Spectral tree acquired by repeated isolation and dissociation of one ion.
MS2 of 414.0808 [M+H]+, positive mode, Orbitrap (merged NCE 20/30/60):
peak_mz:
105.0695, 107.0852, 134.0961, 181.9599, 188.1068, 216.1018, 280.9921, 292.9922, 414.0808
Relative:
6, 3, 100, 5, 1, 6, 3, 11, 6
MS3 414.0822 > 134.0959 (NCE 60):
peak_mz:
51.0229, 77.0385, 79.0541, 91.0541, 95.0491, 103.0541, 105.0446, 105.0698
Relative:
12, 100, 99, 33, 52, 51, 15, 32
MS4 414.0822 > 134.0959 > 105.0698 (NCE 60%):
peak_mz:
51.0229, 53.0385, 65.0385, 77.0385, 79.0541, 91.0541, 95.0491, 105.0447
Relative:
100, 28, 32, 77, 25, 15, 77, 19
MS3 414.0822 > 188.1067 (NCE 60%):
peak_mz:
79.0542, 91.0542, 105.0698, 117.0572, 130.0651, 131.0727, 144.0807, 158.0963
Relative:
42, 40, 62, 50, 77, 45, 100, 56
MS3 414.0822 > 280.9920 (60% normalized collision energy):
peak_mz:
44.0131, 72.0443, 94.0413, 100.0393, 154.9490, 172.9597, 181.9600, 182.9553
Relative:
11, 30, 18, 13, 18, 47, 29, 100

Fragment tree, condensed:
C20H21BrN3O2+ -(C11H9BrN2O2)-> C9H12N+ -(CH3N)-> C8H9+
C20H21BrN3O2+ -(C8H7BrN2O)-> C12H14NO+
C20H21BrN3O2+ -(C9H11N)-> C11H10BrN2O2+
formula: C20H20BrN3O2
smiles: Cc1ccc(N2CC(C(=O)NN=Cc3ccc(Br)cc3)CC2=O)c(C)c1
